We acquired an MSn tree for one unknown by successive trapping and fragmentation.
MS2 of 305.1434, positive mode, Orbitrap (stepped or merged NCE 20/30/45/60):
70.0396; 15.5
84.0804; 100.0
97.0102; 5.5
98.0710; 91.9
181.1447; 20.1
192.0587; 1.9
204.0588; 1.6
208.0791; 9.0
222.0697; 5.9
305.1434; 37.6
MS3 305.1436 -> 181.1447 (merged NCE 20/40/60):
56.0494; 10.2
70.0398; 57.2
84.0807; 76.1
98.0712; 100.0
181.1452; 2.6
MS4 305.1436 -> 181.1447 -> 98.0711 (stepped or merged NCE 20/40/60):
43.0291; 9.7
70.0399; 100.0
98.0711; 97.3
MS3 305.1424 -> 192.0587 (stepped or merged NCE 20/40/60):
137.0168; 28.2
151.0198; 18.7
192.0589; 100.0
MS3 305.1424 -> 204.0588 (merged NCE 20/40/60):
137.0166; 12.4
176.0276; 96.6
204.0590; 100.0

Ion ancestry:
C15H21N4OS+ -(C6H4OS)-> C9H17N4+ -(C5H9N)-> C4H8N3+
Question: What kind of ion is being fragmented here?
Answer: [M+H]+
Question: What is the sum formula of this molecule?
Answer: C15H20N4OS
Question: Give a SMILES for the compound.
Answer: C(=O)(Cc1ccsc1)N1CCCCC1c1nncn1CC
Question: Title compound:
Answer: 1-[2-(4-ETHYL-4H-1,2,4-TRIAZOL-3-YL)PIPERIDIN-1-YL]-2-(THIOPHEN-3-YL)ETHAN-1-ONE
